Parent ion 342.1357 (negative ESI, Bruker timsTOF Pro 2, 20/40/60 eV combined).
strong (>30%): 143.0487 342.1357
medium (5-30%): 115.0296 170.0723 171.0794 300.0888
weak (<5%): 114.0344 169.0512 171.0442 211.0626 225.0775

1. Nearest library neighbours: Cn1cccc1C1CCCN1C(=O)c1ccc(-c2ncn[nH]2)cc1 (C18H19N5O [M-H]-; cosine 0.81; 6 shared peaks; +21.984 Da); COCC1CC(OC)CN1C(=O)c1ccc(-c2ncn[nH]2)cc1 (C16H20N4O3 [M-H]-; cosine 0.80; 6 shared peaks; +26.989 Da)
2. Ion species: [M-H]-
3. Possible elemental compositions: C20H17N5O (-1.0 ppm), C17H23F2NO2S (+3.6 ppm), C9H19F6N5O2 (-3.8 ppm); 49 CHNOPSFCl formulas within 10 ppm
4. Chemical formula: C20H17N5O
5. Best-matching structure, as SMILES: C=CCN(Cc1cccc(C#N)c1)C(=O)c1ccc(-c2ncn[nH]2)cc1
